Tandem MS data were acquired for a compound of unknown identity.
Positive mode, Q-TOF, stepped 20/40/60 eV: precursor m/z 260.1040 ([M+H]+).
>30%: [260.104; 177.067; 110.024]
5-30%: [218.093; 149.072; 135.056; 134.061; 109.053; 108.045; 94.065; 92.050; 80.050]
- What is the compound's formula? C13H13N3O3
- Elucidated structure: Cc1cnc2c(c1)N(C(=O)c1cc(C)on1)CCO2
